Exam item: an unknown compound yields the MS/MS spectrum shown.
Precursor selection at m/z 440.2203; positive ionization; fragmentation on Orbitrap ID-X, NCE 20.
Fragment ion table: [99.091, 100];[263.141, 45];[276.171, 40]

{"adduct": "[M+H]+", "fragments": "276.171 C15H22N3O2+, 263.141 C12H16FN6+, 99.091 C5H11N2+", "formula": "C22H26FN7O2", "groups": "methoxy, tertiary amine, urea, benzene ring, piperazine, aryl fluoride", "smiles": "COc1ccc(CCNC(=O)N2CCN(Cc3nnnn3-c3cccc(F)c3)CC2)cc1"}
